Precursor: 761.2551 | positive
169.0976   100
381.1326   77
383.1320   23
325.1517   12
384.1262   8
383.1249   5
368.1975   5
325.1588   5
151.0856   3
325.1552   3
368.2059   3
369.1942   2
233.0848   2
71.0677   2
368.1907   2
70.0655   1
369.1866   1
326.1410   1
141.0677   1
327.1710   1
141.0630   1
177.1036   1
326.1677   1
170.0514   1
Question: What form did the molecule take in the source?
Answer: [2M+H]+
Question: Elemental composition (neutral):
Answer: C17H21ClN4O4
Question: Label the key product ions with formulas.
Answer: 381.1326 C17H22ClN4O4+
Question: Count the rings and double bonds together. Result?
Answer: 9
Question: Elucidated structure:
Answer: COc1cc(-c2noc(CCC(=O)N3CCC(N)C3)n2)cc(Cl)c1OC
Question: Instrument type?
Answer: Bruker timsTOF Pro 2
Question: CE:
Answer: 40 eV
Question: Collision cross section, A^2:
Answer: 254.4
